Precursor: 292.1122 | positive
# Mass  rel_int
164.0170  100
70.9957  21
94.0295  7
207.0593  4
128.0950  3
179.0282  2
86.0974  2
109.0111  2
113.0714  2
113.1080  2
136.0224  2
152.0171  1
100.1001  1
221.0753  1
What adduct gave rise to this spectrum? [M+H]+. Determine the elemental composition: C14H17N3O2S. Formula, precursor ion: C14H18N3O2S+. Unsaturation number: 8. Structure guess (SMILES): CCC1C(=O)NCCN1Cc1csc(-c2ccoc2)n1. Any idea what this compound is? 3-ethyl-4-{[2-(furan-3-yl)-1,3-thiazol-4-yl]methyl}piperazin-2-one. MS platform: Bruker timsTOF Pro 2. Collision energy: 40 eV. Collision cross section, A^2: 167.5.
